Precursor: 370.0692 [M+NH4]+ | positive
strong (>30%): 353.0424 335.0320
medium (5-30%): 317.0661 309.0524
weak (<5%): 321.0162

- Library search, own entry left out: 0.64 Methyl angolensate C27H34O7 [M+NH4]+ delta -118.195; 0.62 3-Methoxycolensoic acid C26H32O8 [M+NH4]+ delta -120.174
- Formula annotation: C16H13ClO7
- For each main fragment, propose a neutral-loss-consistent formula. 353.0424 C16H14ClO7+, 335.0320 C16H12ClO6+, 321.0162 C15H10ClO6+, 317.0661 C16H13O7+, 309.0524 C15H14ClO5+
- So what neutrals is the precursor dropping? H3N (ammonia from the adduct) to 353.0424
- Superclass/class: Phenylpropanoids and polyketides > Isocoumarins and derivatives
- NP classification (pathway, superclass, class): Shikimates and Phenylpropanoids / Coumarins / Isocoumarins
- Which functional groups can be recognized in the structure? ketone, phenol, alcohol, methoxy, benzene ring
- What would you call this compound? (1R)-2-chloro-1,7-dihydroxy-3,9-dimethoxy-1-methylbenzo[c]chromene-4,6-dione
- Structural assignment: COC1=C(Cl)C(C)(O)c2c(oc(=O)c3c(O)cc(OC)cc23)C1=O
- Anyone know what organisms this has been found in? Rhizopycnis vagum
- Instrument: Orbitrap ID-X
- CE: 15% (normalized)
